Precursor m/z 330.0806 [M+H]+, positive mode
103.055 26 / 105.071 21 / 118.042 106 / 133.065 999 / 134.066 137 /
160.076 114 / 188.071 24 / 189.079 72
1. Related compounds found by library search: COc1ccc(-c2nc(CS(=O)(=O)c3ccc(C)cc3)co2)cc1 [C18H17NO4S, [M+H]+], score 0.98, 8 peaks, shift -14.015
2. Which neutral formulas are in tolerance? C13H14F2N3O3P (-2.3 ppm), C17H15NO4S (+3.5 ppm), C18H8FN5O (+6.2 ppm); 71 CHNOPSFCl formulas within 10 ppm
3. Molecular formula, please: C17H15NO4S
4. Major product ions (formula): 189.079 C11H11NO2+; 160.076 C10H10NO+
5. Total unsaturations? 11
6. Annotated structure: COc1ccc(-c2nc(CS(=O)(=O)c3ccccc3)co2)cc1
7. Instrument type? Bruker timsTOF Pro 2
8. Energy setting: 40 eV
